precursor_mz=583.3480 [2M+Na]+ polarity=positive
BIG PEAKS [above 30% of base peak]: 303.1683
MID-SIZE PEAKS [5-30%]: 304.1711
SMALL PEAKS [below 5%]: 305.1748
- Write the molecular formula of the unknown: C15H24N2O3
- Assign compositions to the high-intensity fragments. 303.1683 C15H24N2NaO3+
- Instrument: Bruker timsTOF Pro 2
- Energy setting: stepped 20/40/60 eV
- Collision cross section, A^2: 244.9
